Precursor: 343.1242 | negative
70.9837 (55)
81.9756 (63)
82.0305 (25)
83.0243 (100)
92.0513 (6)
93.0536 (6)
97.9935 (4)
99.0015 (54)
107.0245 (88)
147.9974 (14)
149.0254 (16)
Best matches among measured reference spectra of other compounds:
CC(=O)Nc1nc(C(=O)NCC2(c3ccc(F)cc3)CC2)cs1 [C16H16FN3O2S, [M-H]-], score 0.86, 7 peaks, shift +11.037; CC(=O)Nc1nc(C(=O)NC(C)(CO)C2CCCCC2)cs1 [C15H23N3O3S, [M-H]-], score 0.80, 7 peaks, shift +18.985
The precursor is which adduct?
[M-H]-
Exact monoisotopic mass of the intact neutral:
344.1307
Candidate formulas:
C17H20N4O2S (+2.3 ppm), C13H28O6S2 (-3.6 ppm), C11H23Cl2FN6O (+5.9 ppm); 72 CHNOPSFCl formulas within 10 ppm
Anyone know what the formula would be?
C17H20N4O2S
Calculated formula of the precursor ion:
C17H19N4O2S-
Best-matching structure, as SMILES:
CC(=O)Nc1nc(C(=O)NCC2CCN(c3ccccc3)C2)cs1
Which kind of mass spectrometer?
Bruker timsTOF Pro 2
Collision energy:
60 eV
CCS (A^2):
194.1
